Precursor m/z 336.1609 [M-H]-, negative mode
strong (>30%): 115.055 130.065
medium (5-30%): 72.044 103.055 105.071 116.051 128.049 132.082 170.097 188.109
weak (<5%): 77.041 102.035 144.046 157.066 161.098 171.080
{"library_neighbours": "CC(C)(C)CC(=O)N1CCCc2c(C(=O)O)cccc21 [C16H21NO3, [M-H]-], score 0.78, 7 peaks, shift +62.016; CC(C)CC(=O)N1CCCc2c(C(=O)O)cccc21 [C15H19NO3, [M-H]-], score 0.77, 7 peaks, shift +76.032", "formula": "C21H23NO3", "smiles": "Cc1ccc(CC(C)C(=O)N2CCc3ccc(C(=O)O)cc3C2)cc1", "instrument": "Bruker timsTOF Pro 2", "collision_energy": "60 eV", "ccs": "182.0"}
